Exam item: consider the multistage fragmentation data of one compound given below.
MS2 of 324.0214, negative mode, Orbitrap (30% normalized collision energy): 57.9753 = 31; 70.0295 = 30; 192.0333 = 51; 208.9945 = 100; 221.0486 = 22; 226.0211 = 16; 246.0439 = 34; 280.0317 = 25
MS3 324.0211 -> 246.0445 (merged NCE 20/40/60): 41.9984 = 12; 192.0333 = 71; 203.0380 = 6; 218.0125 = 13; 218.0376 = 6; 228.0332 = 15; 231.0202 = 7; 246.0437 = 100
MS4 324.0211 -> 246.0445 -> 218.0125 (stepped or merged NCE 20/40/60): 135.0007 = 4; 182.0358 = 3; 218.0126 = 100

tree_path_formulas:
C13H11ClN3O3S- -(CH2O2S)-> C12H9ClN3O- -(C2H4)-> C10H5ClN3O-
1. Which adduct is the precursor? [M-H]-
2. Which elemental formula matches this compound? C13H12ClN3O3S
3. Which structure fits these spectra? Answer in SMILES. CC(=NNC1=NC(=O)C(CC(=O)O)S1)c1ccc(Cl)cc1
